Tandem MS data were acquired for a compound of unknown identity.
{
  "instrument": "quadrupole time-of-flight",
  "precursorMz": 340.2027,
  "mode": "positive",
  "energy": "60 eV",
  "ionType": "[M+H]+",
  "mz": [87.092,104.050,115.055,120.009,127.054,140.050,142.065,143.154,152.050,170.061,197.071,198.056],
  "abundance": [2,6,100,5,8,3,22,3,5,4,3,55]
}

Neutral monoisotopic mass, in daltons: 339.1947. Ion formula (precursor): C20H26N3O2+. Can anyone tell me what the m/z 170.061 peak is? C11H8NO+. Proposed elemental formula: C20H25N3O2. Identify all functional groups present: amide; tertiary amine; benzene ring; pyridine; piperazine. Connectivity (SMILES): CC(C)CN1CCN(C(=O)c2ccc(-c3ccccc3)[nH]c2=O)CC1.
